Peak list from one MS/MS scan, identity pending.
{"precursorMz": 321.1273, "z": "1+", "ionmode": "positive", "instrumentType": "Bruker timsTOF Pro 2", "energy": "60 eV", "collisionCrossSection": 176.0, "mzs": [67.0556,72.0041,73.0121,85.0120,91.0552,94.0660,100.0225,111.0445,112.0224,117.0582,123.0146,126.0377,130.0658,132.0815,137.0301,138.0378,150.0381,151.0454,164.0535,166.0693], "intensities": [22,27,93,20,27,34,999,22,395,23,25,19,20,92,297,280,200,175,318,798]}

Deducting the [M+H]+ adduct from the precursor gives 321.1273 - 1.0073 = 320.1200 Da.
Elemental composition C16H20N2O3S (+1.7 ppm, RDBE 8), picked from 55 formulas within 10 ppm.
Proposed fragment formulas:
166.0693 C9H12NS+, loss of C7H9NO3
164.0535 C9H10NS+, loss of C7H11NO3
137.0301 C7H7NS+, loss of C9H14NO3
112.0224 C5H6NS+, loss of C11H15NO3
100.0225 C4H6NS+, loss of C12H15NO3
Structure: COCc1ccc(C(=O)NC2(c3nc(C)cs3)CCCC2)o1 (C16H20N2O3S).
